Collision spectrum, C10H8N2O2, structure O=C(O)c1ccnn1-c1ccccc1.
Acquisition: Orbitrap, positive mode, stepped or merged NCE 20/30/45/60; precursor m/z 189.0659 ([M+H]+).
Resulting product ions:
# S [over 30%]
171.0551 [C10H7N2O+] / 189.0657 [C10H9N2O2+]
# M [5 to 30%]
51.0227 / 77.0382 [C6H5+] / 89.0382 / 91.0539 / 95.0236 [C4H3N2O+] / 95.0488 / 105.0444 / 116.0491 / 117.0570 / 118.0648 / 142.0523 [C9H6N2+] / 145.0757 [C9H9N2+]
# W [up to 5%]
65.0383 / 143.0601 [C9H7N2+]
